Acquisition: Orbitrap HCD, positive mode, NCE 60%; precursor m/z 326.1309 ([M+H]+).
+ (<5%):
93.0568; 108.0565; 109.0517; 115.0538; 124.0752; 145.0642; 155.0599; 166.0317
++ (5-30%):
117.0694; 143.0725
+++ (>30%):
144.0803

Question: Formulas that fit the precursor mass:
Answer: C11H21F5NO2P (+1.9 ppm), C10H18ClF2N7O (+2.1 ppm), C18H16FN3O2 (+3.0 ppm), C18H19N3OS (-3.9 ppm); 27 CHNOPSFCl formulas within 5 ppm
Question: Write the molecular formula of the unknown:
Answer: C18H19N3OS
Question: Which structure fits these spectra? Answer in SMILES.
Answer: COc1ccc(NC(=S)NCCc2c[nH]c3ccccc23)cc1
